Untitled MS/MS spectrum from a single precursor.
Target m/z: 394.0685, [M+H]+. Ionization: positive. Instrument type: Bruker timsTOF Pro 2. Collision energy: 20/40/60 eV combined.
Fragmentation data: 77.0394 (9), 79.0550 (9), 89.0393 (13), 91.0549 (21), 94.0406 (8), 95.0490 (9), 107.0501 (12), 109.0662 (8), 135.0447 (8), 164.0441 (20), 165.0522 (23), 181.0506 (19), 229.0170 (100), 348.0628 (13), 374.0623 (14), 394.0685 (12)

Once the [M+H]+ adduct is accounted for, M = 394.0685 - 1.0073 = 393.0612 Da.
Taking C14H14F3N3O5S from the 188 candidates at 10 ppm (+1.5 ppm error, RDBE 8).
Diagnostic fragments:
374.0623 C14H14F2N3O5S+, loss of hydrogen fluoride (FH)
348.0628 C13H13F3N3O3S+, loss of formic acid (or H2O + CO) (CH2O2)
229.0170 C9H9O5S+, loss of C5H6F3N3
164.0441 C5H5F3N3+, loss of C9H10O5S
Fragment-to-structure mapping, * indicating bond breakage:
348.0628 *Cc1ccc(OC)c(S(=O)(=O)Nc2cn(C)nc2C(F)(F)F)c1
229.0170 *S(=O)(=O)c1cc(CC(=O)O)ccc1OC
164.0441 *Nc1cn(C)nc1C(F)(F)F
Identified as 2-(4-methoxy-3-{[1-methyl-3-(trifluoromethyl)-1H-pyrazol-4-yl]sulfamoyl}phenyl)acetic acid (C14H14F3N3O5S); SMILES: COc1ccc(CC(=O)O)cc1S(=O)(=O)Nc1cn(C)nc1C(F)(F)F
